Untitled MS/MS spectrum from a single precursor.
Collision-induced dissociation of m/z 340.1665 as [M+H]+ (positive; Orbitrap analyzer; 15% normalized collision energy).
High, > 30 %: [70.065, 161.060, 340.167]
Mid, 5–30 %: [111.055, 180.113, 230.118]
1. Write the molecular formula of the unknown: C19H21N3O3
2. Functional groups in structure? amide; ketone; benzene ring; pyrrolidine; pyrimidine
3. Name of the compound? 1-{3-[(2-methylpyrimidin-4-yl)oxy]pyrrolidin-1-yl}-4-phenylbutane-1,4-dione
4. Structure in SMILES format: c1ccccc1C(=O)CCC(=O)N1CCC(Oc2ccnc(C)n2)C1
